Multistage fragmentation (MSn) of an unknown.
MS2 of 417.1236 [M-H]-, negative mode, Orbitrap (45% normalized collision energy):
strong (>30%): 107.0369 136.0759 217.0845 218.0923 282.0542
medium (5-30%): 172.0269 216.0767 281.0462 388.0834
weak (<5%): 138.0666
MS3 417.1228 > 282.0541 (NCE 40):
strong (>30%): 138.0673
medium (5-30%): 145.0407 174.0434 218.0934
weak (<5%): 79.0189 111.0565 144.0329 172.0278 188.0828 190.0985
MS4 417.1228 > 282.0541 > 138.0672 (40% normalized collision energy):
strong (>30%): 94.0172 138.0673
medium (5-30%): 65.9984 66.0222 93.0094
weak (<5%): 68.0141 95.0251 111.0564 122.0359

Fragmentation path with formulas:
C19H21N4O5S- -(C8H9NO)-> C11H12N3O4S- -(C5H4O3S)-> C6H8N3O-
Neutral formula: C19H22N4O5S. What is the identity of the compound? 5-{4-[(4-ETHOXYPHENYL)SULFAMOYL]-5-METHYLFURAN-2-YL}-N,N-DIMETHYL-1H-PYRAZOLE-4-CARBOXAMIDE. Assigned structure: CCOc1ccc(NS(=O)(=O)c2cc(-c3[nH]ncc3C(=O)N(C)C)oc2C)cc1.
